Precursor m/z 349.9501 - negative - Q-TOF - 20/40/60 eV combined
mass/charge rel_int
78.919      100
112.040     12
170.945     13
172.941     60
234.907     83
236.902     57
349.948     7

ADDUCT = [M-H]-
FORMULA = C11H11BrFNO4S
PRECURSOR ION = C11H10BrFNO4S-
SMILES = O=C(O)C1CCCN1S(=O)(=O)c1cccc(Br)c1F
